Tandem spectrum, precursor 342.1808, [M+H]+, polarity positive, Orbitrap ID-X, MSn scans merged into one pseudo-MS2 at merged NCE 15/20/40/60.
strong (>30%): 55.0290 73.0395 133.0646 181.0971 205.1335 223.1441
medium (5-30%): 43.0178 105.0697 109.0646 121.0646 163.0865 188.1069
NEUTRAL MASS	341.1739
FORMULA	C19H23N3O3
SMILES	Cc1ccc(C(C)C)c(OCC(=O)NNC(=O)Nc2ccccc2)c1
